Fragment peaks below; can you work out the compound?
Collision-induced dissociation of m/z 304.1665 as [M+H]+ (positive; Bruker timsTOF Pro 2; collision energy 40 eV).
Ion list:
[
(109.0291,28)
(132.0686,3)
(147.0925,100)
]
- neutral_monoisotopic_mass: 303.1583
- Annotated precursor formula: C16H22N3O3+
- Main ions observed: 147.0925 C9H11N2+, 132.0686 C8H8N2+, 109.0291 C6H5O2+
- Give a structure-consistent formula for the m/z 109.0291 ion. C6H5O2+
- Neutral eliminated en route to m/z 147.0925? C7H11NO3
- What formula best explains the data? C16H21N3O3
- What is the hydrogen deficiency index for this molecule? 8
- Groups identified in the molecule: amide; methoxy; pyrrolidine; furan; imidazole
- Assigned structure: COC1CC(c2nc(C)c(C)[nH]2)N(C(=O)c2ccc(C)o2)C1
